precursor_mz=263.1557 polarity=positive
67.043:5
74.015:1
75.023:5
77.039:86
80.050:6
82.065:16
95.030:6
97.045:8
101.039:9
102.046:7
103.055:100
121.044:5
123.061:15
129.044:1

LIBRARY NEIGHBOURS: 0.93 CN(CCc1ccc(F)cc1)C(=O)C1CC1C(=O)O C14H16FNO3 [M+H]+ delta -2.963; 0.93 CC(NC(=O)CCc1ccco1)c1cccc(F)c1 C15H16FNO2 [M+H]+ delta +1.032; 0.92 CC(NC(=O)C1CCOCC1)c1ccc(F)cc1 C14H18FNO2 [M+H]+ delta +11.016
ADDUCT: [M+H]+
FORMULA: C15H19FN2O
SMILES: CC(NC1CC(=O)N(C2CC2)C1)c1cccc(F)c1
INSTRUMENT: Bruker timsTOF Pro 2
COLLISION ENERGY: 60 eV
CCS: 161.0
